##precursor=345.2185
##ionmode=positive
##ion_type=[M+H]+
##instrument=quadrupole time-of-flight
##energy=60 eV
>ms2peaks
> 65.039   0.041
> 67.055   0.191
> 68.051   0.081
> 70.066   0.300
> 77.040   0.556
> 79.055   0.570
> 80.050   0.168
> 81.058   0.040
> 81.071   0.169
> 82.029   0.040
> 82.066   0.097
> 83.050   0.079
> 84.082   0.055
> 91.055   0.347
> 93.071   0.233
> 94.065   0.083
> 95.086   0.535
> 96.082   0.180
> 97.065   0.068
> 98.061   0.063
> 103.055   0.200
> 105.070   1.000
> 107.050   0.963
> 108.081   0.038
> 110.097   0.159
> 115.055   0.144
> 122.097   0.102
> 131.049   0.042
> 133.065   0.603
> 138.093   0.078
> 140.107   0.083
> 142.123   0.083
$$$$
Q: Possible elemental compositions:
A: C20H28N2O3 (+3.6 ppm), C18H30F2N2S (+4.2 ppm), C15H26F2N6O (-7.0 ppm), C15H28F4N2O2 (+7.4 ppm); 26 CHNOPSFCl formulas within 10 ppm
Q: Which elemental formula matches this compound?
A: C20H28N2O3
Q: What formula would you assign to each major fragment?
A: 133.065 C9H9O+; 107.050 C7H7O+; 105.070 C8H9+
Q: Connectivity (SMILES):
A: CCOc1ccc(C2CC2NC(=O)N2CCC(C3CCOC3)C2)cc1
